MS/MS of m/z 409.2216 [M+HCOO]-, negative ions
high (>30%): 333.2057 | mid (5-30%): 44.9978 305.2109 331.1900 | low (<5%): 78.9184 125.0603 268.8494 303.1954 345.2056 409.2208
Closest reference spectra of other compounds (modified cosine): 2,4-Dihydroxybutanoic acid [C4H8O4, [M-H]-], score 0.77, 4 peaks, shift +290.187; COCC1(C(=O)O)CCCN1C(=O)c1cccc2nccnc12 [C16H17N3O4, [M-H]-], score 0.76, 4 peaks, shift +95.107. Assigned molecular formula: C21H32O5. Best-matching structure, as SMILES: CC12CCC(O)CC1CCC1C2C(=O)CC2(C)C1CCC2(O)C(=O)CO. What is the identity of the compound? Tetrahydrocortisone. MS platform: Orbitrap ID-X. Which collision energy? 30% (normalized).
